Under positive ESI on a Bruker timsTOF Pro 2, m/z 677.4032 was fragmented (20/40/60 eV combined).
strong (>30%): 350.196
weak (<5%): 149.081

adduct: [2M+Na]+
neutral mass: 327.2059
formula: C18H25N5O
fragments: 350.196 C18H25N5NaO+
smiles: CN(Cc1ncnn1C)C(=O)NC1CCCC1Cc1ccccc1
